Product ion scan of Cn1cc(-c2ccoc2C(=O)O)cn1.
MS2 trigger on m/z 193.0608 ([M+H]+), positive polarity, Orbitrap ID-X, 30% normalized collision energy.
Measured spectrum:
175.050:1000 [C9H7N2O2+] 119.060:169 [C7H7N2+] 193.060:101 [C9H9N2O3+] 134.023:71 147.055:66 [C8H7N2O+] 160.026:34 [C8H4N2O2+]
